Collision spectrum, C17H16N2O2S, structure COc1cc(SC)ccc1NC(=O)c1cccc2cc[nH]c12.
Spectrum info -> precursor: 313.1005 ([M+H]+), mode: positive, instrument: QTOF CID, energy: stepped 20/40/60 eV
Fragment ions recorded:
Mid-size peaks (5-30%): [89.0390]
Big peaks (30-100%): [144.0454 / 116.0498]
Collision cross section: 175.4
